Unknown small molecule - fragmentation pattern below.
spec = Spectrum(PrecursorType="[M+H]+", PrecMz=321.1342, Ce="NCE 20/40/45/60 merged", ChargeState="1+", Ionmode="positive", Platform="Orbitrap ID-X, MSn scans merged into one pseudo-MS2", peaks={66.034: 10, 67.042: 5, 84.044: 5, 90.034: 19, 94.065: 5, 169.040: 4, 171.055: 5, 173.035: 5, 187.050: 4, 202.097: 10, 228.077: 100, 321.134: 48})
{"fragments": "228.077 C12H10N3O2+; 202.097 C11H12N3O+; 90.034 C6H4N+", "formula": "C18H16N4O2", "smiles": "Cn1nc(-c2cccc(NC(=O)Nc3ccccc3)c2)ccc1=O"}
